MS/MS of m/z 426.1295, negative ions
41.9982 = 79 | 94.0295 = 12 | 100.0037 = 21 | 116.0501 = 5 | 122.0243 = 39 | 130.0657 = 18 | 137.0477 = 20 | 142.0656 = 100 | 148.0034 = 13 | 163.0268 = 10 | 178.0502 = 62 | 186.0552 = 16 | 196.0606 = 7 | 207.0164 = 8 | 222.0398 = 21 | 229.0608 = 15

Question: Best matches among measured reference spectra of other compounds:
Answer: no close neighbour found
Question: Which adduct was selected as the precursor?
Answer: [M-H]-
Question: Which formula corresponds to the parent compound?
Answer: C21H21N3O7
Question: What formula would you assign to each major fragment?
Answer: 222.0398 C10H8NO5-; 186.0552 C11H8NO2-; 178.0502 C9H8NO3-; 142.0656 C10H8N-; 137.0477 C7H7NO2-; 130.0657 C9H8N-; 100.0037 C3H2NO3-; 41.9982 CNO-
Question: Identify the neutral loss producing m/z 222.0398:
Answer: C11H12N2O2
Question: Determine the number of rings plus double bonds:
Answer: 13
Question: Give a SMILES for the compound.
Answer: C(Cc1c[nH]c2ccccc12)(NC(=O)Nc1cc(OC)c(OC)cc1C(=O)O)C(=O)O
Question: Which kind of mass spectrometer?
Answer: Orbitrap ID-X, MSn scans merged into one pseudo-MS2
Question: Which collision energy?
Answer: NCE 15/20/40/60 merged
